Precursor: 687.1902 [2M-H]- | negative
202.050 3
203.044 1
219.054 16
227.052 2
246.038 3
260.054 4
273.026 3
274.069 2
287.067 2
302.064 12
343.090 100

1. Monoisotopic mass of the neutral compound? 344.0984
2. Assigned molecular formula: C15H15F3N2O4
3. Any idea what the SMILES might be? CCc1onc(C)c1NC(=O)c1cc(O)cc(OCC(F)(F)F)c1
4. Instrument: Bruker timsTOF Pro 2
5. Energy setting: 40 eV
6. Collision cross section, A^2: 255.9
